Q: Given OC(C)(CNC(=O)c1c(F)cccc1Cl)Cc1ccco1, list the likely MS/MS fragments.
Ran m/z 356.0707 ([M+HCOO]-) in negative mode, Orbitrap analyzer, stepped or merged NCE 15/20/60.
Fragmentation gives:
s (30-100%) | 44.9977; 180.0657; 310.0642 [C15H14ClFNO3-]
m (5-30%) | 41.9980 [CNO-]; 70.0293 [C3H4NO-]; 98.0242 [C4H4NO2-]; 128.9908 [C6H3ClF-]
w (0-5%) | 228.0224 [C13H7ClNO-]; 290.0576 [C15H13ClNO3-]
